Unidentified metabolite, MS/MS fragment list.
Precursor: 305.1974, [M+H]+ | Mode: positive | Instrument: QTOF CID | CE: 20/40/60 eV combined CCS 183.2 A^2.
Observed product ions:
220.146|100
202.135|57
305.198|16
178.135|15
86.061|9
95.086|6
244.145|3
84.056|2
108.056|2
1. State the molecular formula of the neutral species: C16H24N4O2
2. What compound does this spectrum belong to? N-(5-{bicyclo[2.2.1]heptan-2-yl}-1H-pyrazol-3-yl)-2-(morpholin-3-yl)acetamide
3. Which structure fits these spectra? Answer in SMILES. O=C(CC1COCCN1)Nc1cc(C2CC3CCC2C3)[nH]n1
